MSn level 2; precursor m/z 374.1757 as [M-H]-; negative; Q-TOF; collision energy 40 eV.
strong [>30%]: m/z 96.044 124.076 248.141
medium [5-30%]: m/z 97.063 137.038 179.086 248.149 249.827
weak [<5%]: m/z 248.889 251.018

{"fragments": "179.086 C6H15N2O2S-; 137.038 C3H9N2O2S-; 124.076 C7H10NO-; 96.044 C5H6NO-", "formula": "C16H29N3O5S", "smiles": "C(=O)(O)C1(C(=O)N2CCN(S(=O)(=O)N(CCC)CCC)CC2)CCC1"}
